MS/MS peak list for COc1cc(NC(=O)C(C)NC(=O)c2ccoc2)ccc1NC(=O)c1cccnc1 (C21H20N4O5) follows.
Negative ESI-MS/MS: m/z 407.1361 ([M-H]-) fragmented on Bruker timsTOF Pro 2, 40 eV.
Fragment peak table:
m/e;RelativeIntensity;ion
121.0412;0.28;C6H5N2O-
136.0406;0.04;C7H6NO2-
164.0352;0.13;C8H6NO3-
175.0149;0.10;
210.0669;0.07;C12H8N3O-
227.0698;1.00;
236.0462;0.02;C13H6N3O2-
242.0934;0.42;C13H12N3O2-
254.0570;0.43;C13H8N3O3-
314.0793;0.03;C15H12N3O5-
CCS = 208.9
